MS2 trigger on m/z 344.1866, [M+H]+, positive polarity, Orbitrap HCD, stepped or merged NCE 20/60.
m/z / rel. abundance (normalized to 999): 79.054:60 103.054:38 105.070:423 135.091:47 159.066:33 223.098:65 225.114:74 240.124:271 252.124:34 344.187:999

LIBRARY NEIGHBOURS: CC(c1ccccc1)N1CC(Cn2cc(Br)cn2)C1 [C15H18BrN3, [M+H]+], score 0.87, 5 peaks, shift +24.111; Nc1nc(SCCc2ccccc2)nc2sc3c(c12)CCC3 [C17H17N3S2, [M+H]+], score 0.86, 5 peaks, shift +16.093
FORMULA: C21H21N5
RDBE: 14
GROUPS: benzene ring; pyrazole
SMILES: c1ccccc1CCNc1nnc(C)c2c(C)n(-c3ccccc3)nc12
